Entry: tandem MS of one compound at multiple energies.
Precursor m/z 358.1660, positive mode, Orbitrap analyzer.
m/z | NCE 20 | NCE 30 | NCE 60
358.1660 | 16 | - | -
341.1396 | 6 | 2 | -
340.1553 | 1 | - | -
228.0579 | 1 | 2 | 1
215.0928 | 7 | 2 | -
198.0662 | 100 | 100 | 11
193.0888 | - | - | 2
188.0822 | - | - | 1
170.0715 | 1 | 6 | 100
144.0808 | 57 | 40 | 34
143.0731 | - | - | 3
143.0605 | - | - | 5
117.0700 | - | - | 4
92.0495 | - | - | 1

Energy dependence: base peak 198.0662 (C11H8N3O+) at low CE -> 170.0715 (C10H8N3+) at high CE.
Selected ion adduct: [M+H]+
For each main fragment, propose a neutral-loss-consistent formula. 198.0662 C11H8N3O+, 170.0715 C10H8N3+, 144.0808 C10H10N+
What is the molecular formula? C21H19N5O
Chemotaxonomic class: Benzene and substituted derivatives / Benzoic acids and derivatives
Structure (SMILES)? O=C(NCCc1c[nH]c2ccccc12)c1cccc(Nc2ncccn2)c1
